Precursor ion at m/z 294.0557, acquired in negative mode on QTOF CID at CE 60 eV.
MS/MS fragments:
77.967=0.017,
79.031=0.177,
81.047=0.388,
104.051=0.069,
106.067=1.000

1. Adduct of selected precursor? [M-H]-
2. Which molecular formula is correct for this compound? C12H13N3O4S
3. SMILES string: Cc1ccc(NS(=O)(=O)c2cnn(C)c2)cc1C(=O)O
